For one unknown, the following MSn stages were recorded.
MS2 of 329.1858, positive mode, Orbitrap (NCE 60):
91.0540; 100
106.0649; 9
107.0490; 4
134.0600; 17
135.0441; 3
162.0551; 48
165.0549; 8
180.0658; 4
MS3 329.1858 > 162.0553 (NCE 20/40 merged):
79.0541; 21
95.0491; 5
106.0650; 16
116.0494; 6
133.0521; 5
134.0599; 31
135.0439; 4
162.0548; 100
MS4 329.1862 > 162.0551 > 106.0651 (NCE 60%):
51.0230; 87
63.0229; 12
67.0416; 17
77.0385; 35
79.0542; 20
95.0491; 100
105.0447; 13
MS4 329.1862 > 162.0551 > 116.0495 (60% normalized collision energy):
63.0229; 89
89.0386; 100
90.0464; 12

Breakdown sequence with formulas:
C19H25N2O3+ -(C10H17NO)-> C9H8NO2+ -(C2O2)-> C7H8N+
C19H25N2O3+ -(C10H17NO)-> C9H8NO2+ -(CH2O2)-> C8H6N+
ADDUCT: [M+H]+
FORMULA: C19H24N2O3
CLASS: Benzoic acids and derivatives
SMILES: CC(CCc1ccccc1)NCC(O)c1ccc(O)c(C(N)=O)c1
NAME: labetalol
